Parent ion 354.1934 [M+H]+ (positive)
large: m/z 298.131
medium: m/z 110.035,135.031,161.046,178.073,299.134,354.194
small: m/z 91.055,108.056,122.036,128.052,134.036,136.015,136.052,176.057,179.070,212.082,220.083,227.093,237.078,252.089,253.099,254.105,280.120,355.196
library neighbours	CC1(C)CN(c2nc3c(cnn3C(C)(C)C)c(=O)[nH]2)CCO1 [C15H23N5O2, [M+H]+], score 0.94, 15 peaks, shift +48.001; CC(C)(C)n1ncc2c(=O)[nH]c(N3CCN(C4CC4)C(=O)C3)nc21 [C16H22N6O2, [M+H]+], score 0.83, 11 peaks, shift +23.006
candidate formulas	C14H26F3N5S (+0.1 ppm), C16H24FN5O3 (-0.6 ppm), C19H23N5O2 (+2.7 ppm), C24H23N3 (-8.7 ppm); 33 CHNOPSFCl formulas within 10 ppm
formula	C19H23N5O2
fragments	298.131 C15H16N5O2+; 280.120 C15H14N5O+; 237.078 C13H9N4O+; 178.073 C7H8N5O+; 176.057 C7H6N5O+; 161.046 C7H5N4O+; 135.031 C5H3N4O+; 128.052 C9H6N+
diagnostic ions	91.055 = benzyl/tropylium
groups	benzene ring; morpholine; pyrazole; pyrimidine
smiles	CC(C)(C)n1ncc2c(=O)[nH]c(N3CCOC(c4ccccc4)C3)nc21
instrument	Bruker timsTOF Pro 2
collision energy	20/40/60 eV combined
ccs	190.8
